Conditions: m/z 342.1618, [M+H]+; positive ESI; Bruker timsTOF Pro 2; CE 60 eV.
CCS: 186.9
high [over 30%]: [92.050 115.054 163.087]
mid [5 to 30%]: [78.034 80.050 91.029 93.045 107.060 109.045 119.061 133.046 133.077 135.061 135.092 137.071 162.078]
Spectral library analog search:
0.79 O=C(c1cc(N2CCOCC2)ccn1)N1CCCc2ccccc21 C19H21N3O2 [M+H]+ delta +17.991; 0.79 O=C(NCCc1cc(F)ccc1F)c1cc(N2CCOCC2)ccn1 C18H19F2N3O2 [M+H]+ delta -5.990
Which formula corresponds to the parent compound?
C19H20FN3O2
Diagnostic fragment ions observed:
109.045 = fluorobenzyl
What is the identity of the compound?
N-[(1R,2S)-2-(4-fluorophenyl)cyclopropyl]-4-(morpholin-4-yl)pyridine-2-carboxamide
Translate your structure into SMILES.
c1cc(F)ccc1C1CC1NC(=O)c1cc(N2CCOCC2)ccn1
